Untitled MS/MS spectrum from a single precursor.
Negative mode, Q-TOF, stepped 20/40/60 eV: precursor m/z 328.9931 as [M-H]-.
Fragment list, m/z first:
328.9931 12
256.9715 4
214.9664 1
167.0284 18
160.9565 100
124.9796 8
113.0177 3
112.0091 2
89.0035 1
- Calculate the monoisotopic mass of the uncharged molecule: 329.9997
- Which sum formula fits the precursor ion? C13H11Cl2N2O2S-
- Which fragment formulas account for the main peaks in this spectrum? 167.0284 C7H7N2OS-, 160.9565 C6H3Cl2O-, 124.9796 C6H2ClO-
- Deduce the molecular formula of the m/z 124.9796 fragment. C6H2ClO-
- Precursor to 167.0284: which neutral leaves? C6H4Cl2O
- Elemental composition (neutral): C13H12Cl2N2O2S
- Index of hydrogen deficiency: 8
- Groups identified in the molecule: amide; benzene ring; thiazole; aryl chloride
- SMILES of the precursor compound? Cc1ncsc1NC(=O)C(C)Oc1ccc(Cl)cc1Cl
